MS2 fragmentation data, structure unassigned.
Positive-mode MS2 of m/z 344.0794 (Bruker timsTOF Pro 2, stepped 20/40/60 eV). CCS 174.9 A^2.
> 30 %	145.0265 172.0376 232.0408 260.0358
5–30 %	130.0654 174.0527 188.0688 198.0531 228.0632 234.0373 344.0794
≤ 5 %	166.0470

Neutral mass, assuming [M+H]+: 344.0794 - 1.0073 = 343.0721 Da.
formula_candidates=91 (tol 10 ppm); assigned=C13H12F3N5OS; error=+1.9 ppm; rdbe=9
Taking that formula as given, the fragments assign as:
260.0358 C11H9F3NOS+, loss of C2H4N4
232.0408 C10H9F3NS+, loss of C3H4N4O
228.0632 C11H9F3NO+, loss of C2H4N4S
198.0531 C10H7F3N+, loss of C3H6N4OS
174.0527 C8H7F3N+, loss of C5H6N4OS
172.0376 C8H5F3N+, loss of C5H8N4OS
145.0265 C7H4F3+, loss of C6H9N5OS
ID: Cn1nnnc1SC1CCN(c2ccc(C(F)(F)F)cc2)C1=O  FORMULA: C13H12F3N5OS
